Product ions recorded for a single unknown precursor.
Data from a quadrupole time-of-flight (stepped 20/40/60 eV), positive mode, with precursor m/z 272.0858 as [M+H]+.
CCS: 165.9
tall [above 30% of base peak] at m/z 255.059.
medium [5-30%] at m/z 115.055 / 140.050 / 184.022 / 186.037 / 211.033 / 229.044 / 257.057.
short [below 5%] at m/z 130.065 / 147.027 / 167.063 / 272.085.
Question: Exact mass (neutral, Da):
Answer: 271.0779
Question: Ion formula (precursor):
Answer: C14H14N3OS+
Question: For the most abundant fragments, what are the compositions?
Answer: 255.059 C14H11N2OS+, 229.044 C12H9N2OS+, 211.033 C12H7N2S+
Question: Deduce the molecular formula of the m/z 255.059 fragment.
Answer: C14H11N2OS+
Question: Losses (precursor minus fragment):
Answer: H3N (ammonia) to 255.059
Question: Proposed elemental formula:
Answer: C14H13N3OS
Question: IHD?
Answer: 10
Question: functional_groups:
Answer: primary amine, benzene ring, thiophene, pyrimidine
Question: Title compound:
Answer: 3-(2-aminoethyl)-5-phenyl-3H,4H-thieno[2,3-d]pyrimidin-4-one
Question: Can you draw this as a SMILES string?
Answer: O=c1c2c(-c3ccccc3)csc2ncn1CCN
